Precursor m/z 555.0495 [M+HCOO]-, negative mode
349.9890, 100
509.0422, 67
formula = C18H19IN6O4
fragments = 509.0422 C18H18IN6O4-
neutral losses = CH2O2 (formic acid from the adduct) to 509.0422
class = Nucleosides, nucleotides, and analogues > Purine nucleosides
smiles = CNC(=O)C1OC(n2cnc3c(NCc4cccc(I)c4)ncnc32)C(O)C1O
name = Ib-meca
instrument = Orbitrap ID-X
collision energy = 20% (normalized)
